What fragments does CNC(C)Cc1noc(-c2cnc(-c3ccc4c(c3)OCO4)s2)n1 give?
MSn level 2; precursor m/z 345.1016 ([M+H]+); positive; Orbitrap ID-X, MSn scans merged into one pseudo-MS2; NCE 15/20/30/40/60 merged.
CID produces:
42.0339 2 C2H4N+
56.0494 7 C3H6N+
58.0650 65 C3H8N+
97.0759 48
146.0236 7
147.0314 32
148.0216 2 C8H6NS+
174.0010 4 C9H4NOS+
198.0695 11
204.0115 100 C10H6NO2S+
206.0271 3 C10H8NO2S+
232.0063 17
245.0379 2
249.0328 4
288.0439 7 C13H10N3O3S+
345.1013 93 C16H17N4O3S+
